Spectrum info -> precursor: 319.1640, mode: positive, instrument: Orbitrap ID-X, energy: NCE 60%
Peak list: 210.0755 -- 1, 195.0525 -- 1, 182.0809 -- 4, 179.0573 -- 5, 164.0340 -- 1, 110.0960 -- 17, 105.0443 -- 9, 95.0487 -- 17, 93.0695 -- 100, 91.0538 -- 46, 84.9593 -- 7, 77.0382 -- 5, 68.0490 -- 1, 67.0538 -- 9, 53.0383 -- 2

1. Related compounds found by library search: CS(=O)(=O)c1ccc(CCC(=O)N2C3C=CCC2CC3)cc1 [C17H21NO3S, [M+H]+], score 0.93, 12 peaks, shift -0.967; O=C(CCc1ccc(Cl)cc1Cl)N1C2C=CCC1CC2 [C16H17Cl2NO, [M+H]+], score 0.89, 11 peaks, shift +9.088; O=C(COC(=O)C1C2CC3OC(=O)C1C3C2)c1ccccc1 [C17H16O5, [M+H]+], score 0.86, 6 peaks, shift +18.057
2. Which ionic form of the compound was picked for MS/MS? [M+H]+
3. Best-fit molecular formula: C17H22N2O4
4. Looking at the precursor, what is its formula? C17H23N2O4+
5. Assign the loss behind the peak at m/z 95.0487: C11H16N2O3
6. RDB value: 8
7. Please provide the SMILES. COc1cc(NC(=O)N2C3C=CCC2CC3)cc(OC)c1OC
